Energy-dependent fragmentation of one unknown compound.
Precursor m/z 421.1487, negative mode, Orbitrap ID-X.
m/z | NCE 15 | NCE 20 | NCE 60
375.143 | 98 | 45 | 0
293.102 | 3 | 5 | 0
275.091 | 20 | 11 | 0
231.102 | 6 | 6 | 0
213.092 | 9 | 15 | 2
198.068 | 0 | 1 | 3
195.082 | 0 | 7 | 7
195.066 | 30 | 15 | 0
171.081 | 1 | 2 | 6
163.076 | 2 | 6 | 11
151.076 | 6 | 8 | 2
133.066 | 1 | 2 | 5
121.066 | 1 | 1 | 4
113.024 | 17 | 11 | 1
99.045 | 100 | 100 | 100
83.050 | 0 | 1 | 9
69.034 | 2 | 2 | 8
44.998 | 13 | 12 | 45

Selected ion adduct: [M+HCOO]-. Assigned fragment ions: 375.143 C20H23O7-; 275.091 C15H15O5-; 213.092 C14H13O2-; 99.045 C5H7O2-; 44.998 CHO2-. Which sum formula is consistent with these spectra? C20H24O7. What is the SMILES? CC=C(C)C(=O)OC1C(=C)C(=O)CC2OC2(C)CC2OC(=O)C(=C)C2C1O.
